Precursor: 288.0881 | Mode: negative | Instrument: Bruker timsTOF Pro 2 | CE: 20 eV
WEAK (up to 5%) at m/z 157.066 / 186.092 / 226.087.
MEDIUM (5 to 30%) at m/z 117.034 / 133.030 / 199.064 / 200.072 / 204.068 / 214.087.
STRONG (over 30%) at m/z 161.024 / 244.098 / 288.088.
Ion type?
[M-H]-
Which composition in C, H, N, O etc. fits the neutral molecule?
C15H15NO5
Any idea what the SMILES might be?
O=C(O)CC1CN(C(=O)c2coc3ccccc23)CCO1
